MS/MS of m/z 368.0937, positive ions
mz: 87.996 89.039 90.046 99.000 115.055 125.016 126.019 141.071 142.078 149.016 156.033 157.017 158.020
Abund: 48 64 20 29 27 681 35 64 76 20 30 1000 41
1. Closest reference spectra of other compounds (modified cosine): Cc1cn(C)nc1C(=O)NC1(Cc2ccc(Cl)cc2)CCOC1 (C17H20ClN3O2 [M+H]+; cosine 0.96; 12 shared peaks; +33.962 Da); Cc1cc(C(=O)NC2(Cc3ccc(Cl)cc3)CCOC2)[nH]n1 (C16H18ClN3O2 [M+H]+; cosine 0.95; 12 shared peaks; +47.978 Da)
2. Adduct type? [M+H]+
3. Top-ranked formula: C17H19Cl2N3O2
4. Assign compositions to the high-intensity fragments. 157.017 C6H6ClN2O+; 142.078 C11H10+; 125.016 C7H6Cl+
5. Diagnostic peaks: 125.016 = chlorobenzyl
6. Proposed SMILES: Cc1c(Cl)c(C(=O)NC2(Cc3ccc(Cl)cc3)CCOC2)nn1C
7. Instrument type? Bruker timsTOF Pro 2
8. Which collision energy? 60 eV
9. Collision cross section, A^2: 181.7
